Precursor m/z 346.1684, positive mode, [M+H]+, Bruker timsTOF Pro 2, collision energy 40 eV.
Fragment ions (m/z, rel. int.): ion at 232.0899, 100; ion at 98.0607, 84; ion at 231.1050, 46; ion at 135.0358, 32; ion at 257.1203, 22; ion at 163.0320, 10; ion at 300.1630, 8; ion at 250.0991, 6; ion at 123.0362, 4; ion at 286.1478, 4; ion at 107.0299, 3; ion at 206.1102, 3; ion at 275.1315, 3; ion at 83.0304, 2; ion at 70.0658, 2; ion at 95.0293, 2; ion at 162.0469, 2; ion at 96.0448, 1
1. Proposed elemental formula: C17H20FN5O2
2. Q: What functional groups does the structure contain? amide; lactam; benzene ring; aryl fluoride
3. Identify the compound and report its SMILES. CC(C)c1nc(C(=O)NC2CCN(C)C2=O)nn1-c1ccccc1F
